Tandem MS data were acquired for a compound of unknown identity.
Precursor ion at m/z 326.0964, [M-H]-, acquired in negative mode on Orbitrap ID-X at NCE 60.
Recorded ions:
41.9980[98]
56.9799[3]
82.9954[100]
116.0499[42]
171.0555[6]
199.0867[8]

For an [M-H]- ion, the uncharged species has mass 326.0964 + 1.0073 = 327.1037 Da.
Candidates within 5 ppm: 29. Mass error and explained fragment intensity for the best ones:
C17H17N3O2S -1.4 ppm, 100%
C8H19FN7O2PS -1.8 ppm, 100%
C10H14FN9OS +3.3 ppm, 100%
C14H18FN3O3S -4.9 ppm, 100%
Coverage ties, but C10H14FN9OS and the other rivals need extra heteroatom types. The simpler C17H17N3O2S is right (-1.4 ppm; RDBE 11).
Breaking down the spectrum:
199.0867 C12H11N2O-, loss of C5H5NOS
171.0555 C10H7N2O-, loss of C7H9NOS
116.0499 C8H6N-, loss of C9H10N2O2S
82.9954 C4H3S-, loss of C13H13N3O2
41.9980 CNO-, loss of C16H16N2OS; cyanate
Match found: C17H17N3O2S / O=C(NCCCNC(=O)c1cccs1)c1cc2ccccc2[nH]1
Molecule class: Organoheterocyclic compounds > Indoles and derivatives > Indolecarboxylic acids and derivatives
